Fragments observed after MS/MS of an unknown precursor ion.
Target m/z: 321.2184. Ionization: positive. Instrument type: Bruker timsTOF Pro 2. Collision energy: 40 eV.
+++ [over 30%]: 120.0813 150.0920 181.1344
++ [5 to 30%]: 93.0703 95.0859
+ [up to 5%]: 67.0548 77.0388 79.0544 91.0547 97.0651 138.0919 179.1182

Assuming [M+H]+, subtracting the adduct gives 321.2184 - 1.0073 = 320.2111 Da for the neutral.
Q: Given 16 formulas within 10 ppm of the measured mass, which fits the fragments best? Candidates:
C11H28N8OS +1.4 ppm, 35%
C18H28N2O3 +3.5 ppm, 100%
C16H25FN6 -4.2 ppm, 100%
C15H30ClFN4 -9.9 ppm, 48%
Fragment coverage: C18H28N2O3 equals C16H25FN6. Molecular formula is C18H28N2O3 (+3.5 ppm, RDBE 6).
My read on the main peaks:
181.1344 C10H17N2O+, loss of C8H12O2
150.0920 C9H12NO+, loss of C9H17NO2
120.0813 C8H10N+, loss of C10H19NO3
95.0859 C7H11+, loss of C11H18N2O3
93.0703 C7H9+, loss of C11H20N2O3
77.0388 C6H5+, loss of C12H24N2O3
Fragmentation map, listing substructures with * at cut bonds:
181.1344 *N(C)Cc1ncc(C)c(OC)c1C
150.0920 *Cc1ncc(C)c(OC)c1C
120.0813 *Cc1ncc(C)c(*)c1C
Record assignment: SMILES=COc1c(C)cnc(CN(C)C(=O)CCC2CCOCC2)c1C; formula=C18H28N2O3
